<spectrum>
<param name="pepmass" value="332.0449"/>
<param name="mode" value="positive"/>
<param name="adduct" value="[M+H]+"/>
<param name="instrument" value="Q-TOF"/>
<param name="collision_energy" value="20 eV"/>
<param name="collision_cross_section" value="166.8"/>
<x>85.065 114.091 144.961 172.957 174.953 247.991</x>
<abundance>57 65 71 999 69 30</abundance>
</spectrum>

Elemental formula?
C14H15Cl2NO4
Tentative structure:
O=C(O)CN(C(=O)c1cccc(Cl)c1Cl)C1CCOCC1
